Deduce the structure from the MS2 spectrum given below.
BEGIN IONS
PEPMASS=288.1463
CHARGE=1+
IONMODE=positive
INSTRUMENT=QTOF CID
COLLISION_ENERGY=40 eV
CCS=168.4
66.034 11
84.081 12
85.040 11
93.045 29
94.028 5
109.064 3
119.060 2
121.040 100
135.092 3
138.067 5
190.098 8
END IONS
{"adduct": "[M+H]+", "formula": "C14H17N5O2", "smiles": "Cc1ncncc1C(=O)NC1CCCC1Oc1cn[nH]c1"}
